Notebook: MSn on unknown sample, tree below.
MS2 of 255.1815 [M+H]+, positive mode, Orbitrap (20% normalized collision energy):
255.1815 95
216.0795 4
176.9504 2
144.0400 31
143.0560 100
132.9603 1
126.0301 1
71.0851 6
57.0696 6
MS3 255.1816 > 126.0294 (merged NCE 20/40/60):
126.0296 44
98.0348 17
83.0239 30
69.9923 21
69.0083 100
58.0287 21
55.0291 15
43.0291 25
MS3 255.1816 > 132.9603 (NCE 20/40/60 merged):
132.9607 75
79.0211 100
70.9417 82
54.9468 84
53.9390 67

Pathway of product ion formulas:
C12H23N4O2+ -(C8H19N)-> C4H4N3O2+
Q: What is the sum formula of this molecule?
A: C12H22N4O2
Q: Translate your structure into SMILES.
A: CCCCC(CC)CNC(=O)c1nn(C)c(=O)[nH]1
